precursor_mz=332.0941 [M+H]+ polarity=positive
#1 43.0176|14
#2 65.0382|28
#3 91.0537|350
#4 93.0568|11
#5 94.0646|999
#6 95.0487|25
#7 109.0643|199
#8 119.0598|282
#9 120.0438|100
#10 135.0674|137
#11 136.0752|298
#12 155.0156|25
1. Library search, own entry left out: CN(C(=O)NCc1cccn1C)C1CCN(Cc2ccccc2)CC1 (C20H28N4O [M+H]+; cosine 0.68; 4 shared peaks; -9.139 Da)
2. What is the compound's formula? C17H17NO4S
3. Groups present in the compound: amide, sulfone, ketone, benzene ring
4. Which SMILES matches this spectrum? CC(=O)Nc1ccc(C(=O)CS(=O)(=O)c2ccc(C)cc2)cc1
5. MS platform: Orbitrap ID-X
6. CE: NCE 60%
